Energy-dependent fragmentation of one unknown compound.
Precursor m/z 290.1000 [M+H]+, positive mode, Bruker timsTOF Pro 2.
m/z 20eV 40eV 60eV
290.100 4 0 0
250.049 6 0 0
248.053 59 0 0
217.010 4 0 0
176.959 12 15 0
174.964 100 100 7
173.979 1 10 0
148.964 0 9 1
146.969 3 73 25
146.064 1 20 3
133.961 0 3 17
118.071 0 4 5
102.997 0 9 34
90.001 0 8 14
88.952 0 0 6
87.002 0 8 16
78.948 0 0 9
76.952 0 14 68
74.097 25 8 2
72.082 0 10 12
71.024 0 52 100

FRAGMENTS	248.053 C8H14N3O2S2+, 174.964 C4H3N2O2S2+, 146.969 C3H3N2OS2+, 146.064 C6H12NOS+, 133.961 C2H2N2OS2+, 102.997 C2H3N2OS+, 90.001 C2H4NOS+, 87.002 C2H3N2S+
FORMULA	C11H19N3O2S2
SMILES	CC(C)CNC(=O)CSc1nnc(OC(C)C)s1
